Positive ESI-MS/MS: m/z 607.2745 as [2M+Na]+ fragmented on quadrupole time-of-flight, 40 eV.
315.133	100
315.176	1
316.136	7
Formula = C15H20N2O4
